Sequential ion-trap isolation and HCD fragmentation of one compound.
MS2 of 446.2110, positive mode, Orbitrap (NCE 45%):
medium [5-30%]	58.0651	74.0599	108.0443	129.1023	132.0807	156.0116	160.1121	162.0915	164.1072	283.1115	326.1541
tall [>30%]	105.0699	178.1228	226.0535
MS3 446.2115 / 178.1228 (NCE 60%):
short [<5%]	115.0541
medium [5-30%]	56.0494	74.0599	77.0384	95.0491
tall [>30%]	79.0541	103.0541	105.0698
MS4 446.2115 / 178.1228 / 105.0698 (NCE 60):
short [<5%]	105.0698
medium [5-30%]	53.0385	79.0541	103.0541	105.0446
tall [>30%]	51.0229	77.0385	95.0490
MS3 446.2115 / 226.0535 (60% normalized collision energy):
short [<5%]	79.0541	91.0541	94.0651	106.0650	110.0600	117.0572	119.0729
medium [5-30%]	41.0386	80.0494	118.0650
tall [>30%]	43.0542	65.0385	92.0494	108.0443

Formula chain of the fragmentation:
C23H32N3O4S+, minus C12H16N2O3S gives C11H16NO+, minus C3H7NO gives C8H9+
C23H32N3O4S+, minus C13H20N2O gives C10H12NO3S+
Identify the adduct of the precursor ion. [M+H]+
So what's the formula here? C23H31N3O4S
Best-matching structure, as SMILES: CC(C)C(=O)Nc1ccc(S(=O)(=O)NCCCN2CCOC(c3ccccc3)C2)cc1
